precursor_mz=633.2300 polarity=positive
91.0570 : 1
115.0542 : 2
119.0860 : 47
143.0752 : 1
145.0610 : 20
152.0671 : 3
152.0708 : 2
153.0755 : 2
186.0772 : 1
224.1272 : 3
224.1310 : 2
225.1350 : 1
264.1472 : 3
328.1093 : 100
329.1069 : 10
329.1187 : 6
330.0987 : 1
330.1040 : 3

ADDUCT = [2M+Na]+
NEUTRAL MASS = 305.1198
FORMULA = C15H19N3O2S
FRAGMENTS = 328.1093 C15H19N3NaO2S+, 119.0860 C9H11+
NAME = 3-cyclopropyl-5-{[(3,5-dimethylphenyl)methanesulfonyl]methyl}-1H-1,2,4-triazole
SMILES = Cc1cc(C)cc(CS(=O)(=O)Cc2nc(C3CC3)n[nH]2)c1
INSTRUMENT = Bruker timsTOF Pro 2
COLLISION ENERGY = 60 eV
CCS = 252.2
